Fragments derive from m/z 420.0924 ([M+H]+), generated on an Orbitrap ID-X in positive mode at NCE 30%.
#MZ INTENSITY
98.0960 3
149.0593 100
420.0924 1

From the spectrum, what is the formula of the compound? C19H22BrN3O3
Best-matching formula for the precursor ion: C19H23BrN3O3+
Which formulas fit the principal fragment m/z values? 149.0593 C9H9O2+, 98.0960 C6H12N+
Which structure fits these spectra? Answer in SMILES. Brc1cnc(OCC2CCCN(Cc3ccc4c(c3)OCCO4)C2)nc1
